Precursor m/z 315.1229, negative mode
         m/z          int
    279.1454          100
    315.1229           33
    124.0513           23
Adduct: [M+Cl]-
Formula: C13H20N4O3
Fragments: 279.1454 C13H19N4O3-, 124.0513 C5H6N3O-
Neutral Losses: ClH (hydrogen chloride) to 279.1454
Groups: methoxy; urea; pyrimidine
Smiles: COc1nccc(NC(=O)NC2CCOC(C)(C)C2)n1
Instrument: Orbitrap ID-X
Collision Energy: NCE 15
